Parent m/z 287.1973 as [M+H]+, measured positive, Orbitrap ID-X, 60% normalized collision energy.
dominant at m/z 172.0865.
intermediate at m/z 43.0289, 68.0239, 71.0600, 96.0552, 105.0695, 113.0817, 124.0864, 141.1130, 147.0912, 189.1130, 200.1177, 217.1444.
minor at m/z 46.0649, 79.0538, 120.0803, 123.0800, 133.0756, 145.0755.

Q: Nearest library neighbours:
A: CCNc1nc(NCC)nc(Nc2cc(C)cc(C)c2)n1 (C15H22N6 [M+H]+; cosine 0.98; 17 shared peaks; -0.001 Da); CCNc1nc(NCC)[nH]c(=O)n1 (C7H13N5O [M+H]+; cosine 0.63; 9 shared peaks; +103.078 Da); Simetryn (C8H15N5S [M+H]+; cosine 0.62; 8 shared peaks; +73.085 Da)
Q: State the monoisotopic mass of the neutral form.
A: 286.1906
Q: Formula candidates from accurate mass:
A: C15H22N6 (-2.0 ppm), C14H26N2O4 (+2.7 ppm), C17H25F3 (-2.8 ppm)
Q: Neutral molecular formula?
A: C15H22N6
Q: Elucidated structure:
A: CCNc1nc(NCC)nc(Nc2ccc(C)c(C)c2)n1
